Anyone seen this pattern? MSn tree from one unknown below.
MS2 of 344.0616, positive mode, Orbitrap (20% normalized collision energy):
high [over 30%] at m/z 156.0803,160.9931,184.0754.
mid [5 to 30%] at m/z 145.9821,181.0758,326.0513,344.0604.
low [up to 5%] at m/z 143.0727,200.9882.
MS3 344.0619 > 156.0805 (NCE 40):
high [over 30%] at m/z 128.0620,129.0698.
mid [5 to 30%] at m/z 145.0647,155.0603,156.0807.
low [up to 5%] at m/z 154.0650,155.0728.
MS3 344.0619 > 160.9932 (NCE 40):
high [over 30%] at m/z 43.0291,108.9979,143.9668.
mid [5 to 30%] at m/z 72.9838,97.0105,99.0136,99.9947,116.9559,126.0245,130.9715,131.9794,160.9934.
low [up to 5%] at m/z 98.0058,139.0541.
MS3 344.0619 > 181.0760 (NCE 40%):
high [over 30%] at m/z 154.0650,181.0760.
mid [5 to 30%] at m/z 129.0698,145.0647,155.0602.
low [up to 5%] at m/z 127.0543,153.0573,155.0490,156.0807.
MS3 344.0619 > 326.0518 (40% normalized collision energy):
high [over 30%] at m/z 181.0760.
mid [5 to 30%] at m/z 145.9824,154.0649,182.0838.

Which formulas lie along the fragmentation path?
C17H15ClN3OS+ -(C6H5ClN2OS)-> C11H10N+
C17H15ClN3OS+ -(C12H9NO)-> C5H6ClN2S+
C17H15ClN3OS+ -(C5H6ClNOS)-> C12H9N2+
C17H15ClN3OS+ -(H2O)-> C17H13ClN3S+
1. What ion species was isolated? [M+H]+
2. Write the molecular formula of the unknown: C17H14ClN3OS
3. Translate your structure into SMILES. O=C(CNc1cccc2ccccc12)NN=Cc1ccc(Cl)s1
